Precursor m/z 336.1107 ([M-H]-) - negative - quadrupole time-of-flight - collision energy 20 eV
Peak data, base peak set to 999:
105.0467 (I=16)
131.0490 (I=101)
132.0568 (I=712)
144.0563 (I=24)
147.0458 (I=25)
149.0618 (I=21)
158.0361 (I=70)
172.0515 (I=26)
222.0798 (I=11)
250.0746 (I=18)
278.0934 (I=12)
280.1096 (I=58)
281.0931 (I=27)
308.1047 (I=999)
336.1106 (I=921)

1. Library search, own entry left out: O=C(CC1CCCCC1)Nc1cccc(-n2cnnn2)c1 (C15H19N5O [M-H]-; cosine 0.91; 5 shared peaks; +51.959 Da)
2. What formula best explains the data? C17H15N5O3
3. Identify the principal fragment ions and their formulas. 131.0490 C9H7O-
4. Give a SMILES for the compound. O=C(CCc1ccc2c(c1)OCO2)Nc1cccc(-n2cnnn2)c1
